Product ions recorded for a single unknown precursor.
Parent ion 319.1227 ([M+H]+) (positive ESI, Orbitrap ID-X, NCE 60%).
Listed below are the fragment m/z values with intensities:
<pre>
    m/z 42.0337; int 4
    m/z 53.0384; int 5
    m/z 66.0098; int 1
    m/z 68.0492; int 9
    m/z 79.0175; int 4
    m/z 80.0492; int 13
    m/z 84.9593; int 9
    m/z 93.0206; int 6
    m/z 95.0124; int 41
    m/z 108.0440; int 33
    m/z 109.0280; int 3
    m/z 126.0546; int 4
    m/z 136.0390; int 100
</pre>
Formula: C15H18N4O2S
Groups: amide, methoxy, aniline nitrogen, pyridine, piperazine, thiazole
Smiles: COc1ccc(C(=O)N2CCN(c3nc(C)cs3)CC2)cn1
